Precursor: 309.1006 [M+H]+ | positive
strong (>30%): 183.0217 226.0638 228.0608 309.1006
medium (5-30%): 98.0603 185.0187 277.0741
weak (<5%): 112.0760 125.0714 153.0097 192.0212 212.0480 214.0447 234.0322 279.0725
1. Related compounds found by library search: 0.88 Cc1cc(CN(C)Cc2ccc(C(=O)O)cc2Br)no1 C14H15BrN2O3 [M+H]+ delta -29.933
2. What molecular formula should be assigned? C15H17ClN2O3
3. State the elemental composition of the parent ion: C15H18ClN2O3+
4. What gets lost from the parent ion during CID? CH4O (methanol) to 277.0741
5. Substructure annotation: ester, methoxy, tertiary amine, benzene ring, aryl chloride
6. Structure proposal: COC(=O)c1ccc(Cl)c(CN(C)Cc2cc(C)on2)c1
7. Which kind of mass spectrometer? Bruker timsTOF Pro 2
8. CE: 20 eV
9. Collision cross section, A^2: 170.6
